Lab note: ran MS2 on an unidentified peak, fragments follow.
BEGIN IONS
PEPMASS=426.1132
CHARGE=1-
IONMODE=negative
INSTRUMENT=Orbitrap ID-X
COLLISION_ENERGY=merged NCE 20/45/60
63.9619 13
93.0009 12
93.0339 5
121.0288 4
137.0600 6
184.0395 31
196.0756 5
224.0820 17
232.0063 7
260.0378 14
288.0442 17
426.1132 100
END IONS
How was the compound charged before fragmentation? [M-H]-
Give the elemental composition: C21H21N3O5S
Substructures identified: amide, methoxy, benzene ring
SMILES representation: CCS(=O)(=O)c1ccc(-c2ccc(NC(=O)c3c(OC)cccc3OC)cc2)nn1
Best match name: N-(4-(6-(ethylsulfonyl)pyridazin-3-yl)phenyl)-2,6-dimethoxybenzamide
